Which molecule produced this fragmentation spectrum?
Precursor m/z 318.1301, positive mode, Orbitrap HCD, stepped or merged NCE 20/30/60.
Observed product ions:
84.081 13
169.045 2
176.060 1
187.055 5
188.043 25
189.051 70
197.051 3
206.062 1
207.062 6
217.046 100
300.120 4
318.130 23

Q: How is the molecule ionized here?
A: [M+H]+
Q: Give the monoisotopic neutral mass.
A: 317.1227
Q: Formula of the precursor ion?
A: C18H18F2NO2+
Q: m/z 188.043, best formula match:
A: C12H6F2+
Q: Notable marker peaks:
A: 84.081 = tetrahydropyridinium (piperidine type)
Q: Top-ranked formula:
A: C18H17F2NO2
Q: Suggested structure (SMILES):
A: O=C(c1cccc(-c2c(F)cccc2F)c1)N1CCCC(O)C1
